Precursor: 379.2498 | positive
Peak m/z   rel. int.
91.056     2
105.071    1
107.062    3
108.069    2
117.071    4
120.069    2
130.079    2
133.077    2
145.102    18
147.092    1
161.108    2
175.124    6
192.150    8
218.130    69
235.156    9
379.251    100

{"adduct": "[M+H]+", "candidate_formulas": "C23H30N4O (+1.5 ppm), C13H28F2N10O (+2.5 ppm), C20H40ClO2P (-7.7 ppm), C16H35N4O4P (+7.7 ppm); 29 CHNOPSFCl formulas within 10 ppm", "formula": "C23H30N4O", "rdbe": "11", "smiles": "CC1(C)CC(NC(=O)NCC2CCN(c3ccncc3)CC2)c2ccccc21", "instrument": "Bruker timsTOF Pro 2", "collision_energy": "stepped 20/40/60 eV", "ccs": "201.5"}
